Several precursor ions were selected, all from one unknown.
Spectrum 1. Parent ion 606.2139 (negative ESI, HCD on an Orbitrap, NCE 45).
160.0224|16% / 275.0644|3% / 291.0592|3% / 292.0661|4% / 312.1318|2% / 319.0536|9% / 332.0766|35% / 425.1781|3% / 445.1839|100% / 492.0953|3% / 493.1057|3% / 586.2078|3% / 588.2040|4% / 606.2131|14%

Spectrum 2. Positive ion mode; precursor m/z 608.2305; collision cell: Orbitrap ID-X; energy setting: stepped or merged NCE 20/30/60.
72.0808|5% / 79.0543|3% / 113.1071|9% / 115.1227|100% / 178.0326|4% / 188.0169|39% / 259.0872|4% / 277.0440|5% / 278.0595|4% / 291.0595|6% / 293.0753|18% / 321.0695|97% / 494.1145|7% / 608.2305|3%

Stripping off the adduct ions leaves 607.2212 from 606.2139 as [M-H]-, 607.2232 from 608.2305 as [M+H]+.
{"formula": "C32H32F3N5O2S", "fragments": "from the [M+H]+ precursor, 494.1145 C26H19F3N3O2S+; 321.0695 C18H13N2O2S+; 188.0169 C10H6NOS+; 115.1227 C6H15N2+; 113.1071 C6H13N2+", "class": "Anilides", "smiles": "CCN1CCN(Cc2ccc(NC(=O)c3ccc(C)c(NC(=O)c4cncc(-c5cccs5)c4)c3)cc2C(F)(F)F)CC1", "name": "ALW-II-41-27"}
